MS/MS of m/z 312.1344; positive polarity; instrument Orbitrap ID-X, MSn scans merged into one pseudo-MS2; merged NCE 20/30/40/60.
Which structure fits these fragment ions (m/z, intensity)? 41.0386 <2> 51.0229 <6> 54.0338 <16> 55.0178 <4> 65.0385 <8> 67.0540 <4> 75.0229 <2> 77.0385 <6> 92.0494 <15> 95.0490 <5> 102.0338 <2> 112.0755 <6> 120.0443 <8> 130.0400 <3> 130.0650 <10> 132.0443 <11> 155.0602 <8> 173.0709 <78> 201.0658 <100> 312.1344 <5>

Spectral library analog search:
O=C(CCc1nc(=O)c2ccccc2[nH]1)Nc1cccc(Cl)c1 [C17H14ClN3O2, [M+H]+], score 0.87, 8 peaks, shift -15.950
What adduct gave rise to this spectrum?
[M+H]+
What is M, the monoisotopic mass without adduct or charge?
311.1270
Formula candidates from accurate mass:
C17H17N3O3 (+0.4 ppm), C15H19F2N3S (+1.1 ppm), C15H22NO4P (-4.9 ppm); 19 CHNOPSFCl formulas within 5 ppm
MolecularFormula:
C17H17N3O3
Can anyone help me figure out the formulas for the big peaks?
201.0658 C11H9N2O2+; 173.0709 C10H9N2O+; 54.0338 C3H4N+
What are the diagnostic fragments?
77.0385 = phenyl
functional_groups:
amide, benzene ring, furan, pyrimidine
Translate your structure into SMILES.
c1ccc2[nH]c(CCC(=O)NCCc3ccco3)nc(=O)c2c1
